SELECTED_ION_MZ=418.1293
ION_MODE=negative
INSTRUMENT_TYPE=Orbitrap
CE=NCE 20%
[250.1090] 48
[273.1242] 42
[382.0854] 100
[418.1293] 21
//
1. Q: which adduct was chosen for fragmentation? [M+Cl]-
2. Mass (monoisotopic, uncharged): 383.1594
3. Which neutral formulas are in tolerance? C19H21N5O4 (+1.4 ppm), C17H26N3O5P (-2.9 ppm), C15H25F3N3O3P (+3.5 ppm), C17H26FN5S2 (-3.8 ppm), C11H25F4N5O3S (-4.0 ppm); 42 CHNOPSFCl formulas within 5 ppm
4. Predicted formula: C19H21N5O4
5. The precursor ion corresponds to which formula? C19H21ClN5O4-
6. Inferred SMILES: OCC1OC(n2cnc3c(NC4CCc5ccccc54)ncnc32)C(O)C1O
